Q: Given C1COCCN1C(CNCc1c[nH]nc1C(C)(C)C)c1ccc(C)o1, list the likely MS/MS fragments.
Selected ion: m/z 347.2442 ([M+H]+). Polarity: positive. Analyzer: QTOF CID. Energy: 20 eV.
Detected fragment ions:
137.108:100[C8H13N2+] 95.049:66[C6H7O+] 260.176:50[C15H22N3O+] 166.134:42[C9H16N3+] 252.154:17 136.077:16[C8H10NO+] 124.076:5[C7H10NO+] 178.135:2[C10H16N3+]
Ion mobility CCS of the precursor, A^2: 182.7
